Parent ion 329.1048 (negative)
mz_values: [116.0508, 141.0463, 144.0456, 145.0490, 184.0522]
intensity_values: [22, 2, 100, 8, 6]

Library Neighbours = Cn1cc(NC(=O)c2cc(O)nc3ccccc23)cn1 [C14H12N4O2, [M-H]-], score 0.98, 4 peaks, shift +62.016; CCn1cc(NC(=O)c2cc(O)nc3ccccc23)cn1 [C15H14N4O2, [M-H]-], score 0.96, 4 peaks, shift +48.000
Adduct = [M-H]-
Formula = C19H14N4O2
Precursor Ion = C19H13N4O2-
Fragments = 184.0522 C10H6N3O-; 144.0456 C9H6NO-; 116.0508 C8H6N-
Smiles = O=C(Nc1cccc(-c2ccn[nH]2)c1)c1cc2ccccc2c(=O)[nH]1
Instrument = Bruker timsTOF Pro 2
Collision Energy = 60 eV
Ccs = 182.0
